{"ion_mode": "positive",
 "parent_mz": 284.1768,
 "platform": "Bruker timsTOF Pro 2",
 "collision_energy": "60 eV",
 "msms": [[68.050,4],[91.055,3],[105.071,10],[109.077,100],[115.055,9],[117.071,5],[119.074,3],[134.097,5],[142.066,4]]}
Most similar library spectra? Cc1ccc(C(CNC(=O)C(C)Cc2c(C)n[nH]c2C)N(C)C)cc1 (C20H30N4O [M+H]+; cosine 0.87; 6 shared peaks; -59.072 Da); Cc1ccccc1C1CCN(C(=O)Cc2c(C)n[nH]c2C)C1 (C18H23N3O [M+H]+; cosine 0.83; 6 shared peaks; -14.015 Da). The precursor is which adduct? [M+H]+. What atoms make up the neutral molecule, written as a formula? C17H21N3O. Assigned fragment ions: 134.097 C9H12N+, 117.071 C9H9+, 115.055 C9H7+, 109.077 C6H9N2+, 105.071 C8H9+. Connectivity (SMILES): Cc1n[nH]c(C)c1CCC(=O)N1CCc2ccccc2C1. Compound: 3-(3,5-dimethyl-1H-pyrazol-4-yl)-1-(1,2,3,4-tetrahydroisoquinolin-2-yl)propan-1-one.
